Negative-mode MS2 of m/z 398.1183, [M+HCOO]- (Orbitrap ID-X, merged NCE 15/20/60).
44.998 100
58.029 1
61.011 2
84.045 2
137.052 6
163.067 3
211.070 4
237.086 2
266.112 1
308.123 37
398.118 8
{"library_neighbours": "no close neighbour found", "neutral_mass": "353.1209", "formula": "C16H20FN3O3S", "name": "Sutezolid", "smiles": "CC(=O)NCC1CN(c2ccc(N3CCSCC3)c(F)c2)C(=O)O1"}
